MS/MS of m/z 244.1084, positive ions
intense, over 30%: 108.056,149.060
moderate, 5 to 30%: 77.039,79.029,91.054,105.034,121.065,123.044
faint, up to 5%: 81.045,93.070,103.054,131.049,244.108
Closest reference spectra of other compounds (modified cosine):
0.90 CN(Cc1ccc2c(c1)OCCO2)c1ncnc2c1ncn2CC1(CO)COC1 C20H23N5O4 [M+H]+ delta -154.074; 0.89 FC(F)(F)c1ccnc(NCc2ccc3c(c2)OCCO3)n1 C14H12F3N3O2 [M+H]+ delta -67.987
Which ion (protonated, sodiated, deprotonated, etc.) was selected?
[M+H]+
Possible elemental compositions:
C13H13N3O2 (+1.4 ppm), C10H17ClF3N (+4.0 ppm), C8H14ClN7 (+4.9 ppm), C7H15F2N3O4 (-8.0 ppm), C6H18FN5S2 (+9.7 ppm); 13 CHNOPSFCl formulas within 10 ppm
MolecularFormula:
C13H13N3O2
Can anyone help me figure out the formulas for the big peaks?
149.060 C9H9O2+, 123.044 C7H7O2+, 108.056 C5H6N3+
Sum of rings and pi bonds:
9
Elucidated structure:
c1cnc(NCc2ccc3c(c2)OCCO3)nc1
Instrument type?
Bruker timsTOF Pro 2
Collision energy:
20/40/60 eV combined
CCS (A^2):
151.7
